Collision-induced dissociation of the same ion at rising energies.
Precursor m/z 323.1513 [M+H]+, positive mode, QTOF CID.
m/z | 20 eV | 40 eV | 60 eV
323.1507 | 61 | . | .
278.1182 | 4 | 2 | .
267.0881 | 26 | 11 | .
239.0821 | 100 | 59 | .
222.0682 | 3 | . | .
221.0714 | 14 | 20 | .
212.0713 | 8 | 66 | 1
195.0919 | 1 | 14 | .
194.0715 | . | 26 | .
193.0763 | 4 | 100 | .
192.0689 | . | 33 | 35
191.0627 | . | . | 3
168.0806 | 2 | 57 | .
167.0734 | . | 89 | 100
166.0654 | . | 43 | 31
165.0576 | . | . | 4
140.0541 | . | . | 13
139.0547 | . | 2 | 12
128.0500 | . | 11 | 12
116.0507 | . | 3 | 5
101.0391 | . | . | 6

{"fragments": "267.0881 C14H11N4O2+, 166.0654 C12H8N+, 139.0547 C11H7+, 128.0500 C9H6N+", "formula": "C18H18N4O2", "smiles": "C(C)(C)(C)n1cc(C=Cc2cc(C(=O)O)c3ccccc3n2)nn1"}
